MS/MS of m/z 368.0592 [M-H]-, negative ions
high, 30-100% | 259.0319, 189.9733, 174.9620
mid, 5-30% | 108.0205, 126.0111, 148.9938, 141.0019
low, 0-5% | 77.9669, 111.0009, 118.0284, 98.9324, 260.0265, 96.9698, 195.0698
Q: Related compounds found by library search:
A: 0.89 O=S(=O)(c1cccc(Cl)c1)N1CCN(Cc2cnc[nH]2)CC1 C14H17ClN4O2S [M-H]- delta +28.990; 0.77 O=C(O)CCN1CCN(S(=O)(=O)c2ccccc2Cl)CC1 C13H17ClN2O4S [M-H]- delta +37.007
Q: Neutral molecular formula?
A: C14H16ClN5O3S
Q: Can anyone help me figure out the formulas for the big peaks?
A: 259.0319 C10H12ClN2O2S-, 189.9733 C6H5ClNO2S-, 174.9620 C6H4ClO2S-
Q: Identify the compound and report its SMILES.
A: O=C(Nc1cn[nH]c1)N1CCN(S(=O)(=O)c2ccccc2Cl)CC1
Q: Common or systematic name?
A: 4-(2-chlorobenzenesulfonyl)-N-(1H-pyrazol-4-yl)piperazine-1-carboxamide
Q: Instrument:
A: Bruker timsTOF Pro 2
Q: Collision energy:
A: 40 eV
Q: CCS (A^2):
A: 181.8
